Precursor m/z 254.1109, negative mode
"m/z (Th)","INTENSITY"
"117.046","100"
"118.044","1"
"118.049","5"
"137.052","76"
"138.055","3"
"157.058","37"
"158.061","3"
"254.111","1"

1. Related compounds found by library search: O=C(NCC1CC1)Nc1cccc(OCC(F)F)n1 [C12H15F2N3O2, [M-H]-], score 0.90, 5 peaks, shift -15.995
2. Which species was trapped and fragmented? [M-H]-
3. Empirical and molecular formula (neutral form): C12H15F2N3O
4. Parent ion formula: C12H14F2N3O-
5. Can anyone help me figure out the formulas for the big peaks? 157.058 C7H7F2N2-, 137.052 C7H6FN2-, 117.046 C7H5N2-
6. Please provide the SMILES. Cc1cc(NC(=O)NC2CC2C)cnc1C(F)F
7. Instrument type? Bruker timsTOF Pro 2
8. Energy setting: 20/40/60 eV combined
9. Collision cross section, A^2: 160.2
